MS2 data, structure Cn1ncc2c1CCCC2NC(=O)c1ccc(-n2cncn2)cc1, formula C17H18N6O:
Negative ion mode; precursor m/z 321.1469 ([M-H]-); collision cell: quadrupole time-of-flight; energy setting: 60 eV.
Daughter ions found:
68.0249,100% 117.0442,12% 143.0486,56% 144.0570,83%.
Ion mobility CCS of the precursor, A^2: 185.8
